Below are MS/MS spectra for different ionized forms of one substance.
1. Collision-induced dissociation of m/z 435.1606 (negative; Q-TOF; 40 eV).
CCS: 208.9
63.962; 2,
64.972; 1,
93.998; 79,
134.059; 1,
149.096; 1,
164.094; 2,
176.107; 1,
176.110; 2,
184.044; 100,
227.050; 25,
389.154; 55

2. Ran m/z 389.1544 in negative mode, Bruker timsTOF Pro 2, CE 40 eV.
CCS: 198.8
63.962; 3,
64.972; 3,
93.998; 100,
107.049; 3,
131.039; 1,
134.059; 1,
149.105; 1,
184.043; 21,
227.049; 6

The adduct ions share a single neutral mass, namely 390.1624 from 435.1606 as [M+HCOO]-; 390.1617 from 389.1544 as [M-H]-.
Question: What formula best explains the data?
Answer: C20H26N2O4S
Question: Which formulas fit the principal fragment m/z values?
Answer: from the [M-H]- precursor, 227.049 C9H11N2O3S-; 184.043 C8H10NO2S-; 93.998 CH4NO2S-
Question: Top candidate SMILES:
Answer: CCCOc1ccc(CNC(=O)c2cc(S(=O)(=O)NC)ccc2C)c(C)c1
